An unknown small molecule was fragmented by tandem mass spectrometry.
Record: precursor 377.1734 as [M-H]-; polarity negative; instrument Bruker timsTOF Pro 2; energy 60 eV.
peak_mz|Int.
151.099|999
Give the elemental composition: C20H22N6O2
Structure, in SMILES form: Cc1ccc(Oc2ccc(NC(=O)N3CCC(c4nnc[nH]4)CC3)cn2)cc1
Name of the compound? N-[6-(4-methylphenoxy)pyridin-3-yl]-4-(4H-1,2,4-triazol-3-yl)piperidine-1-carboxamide
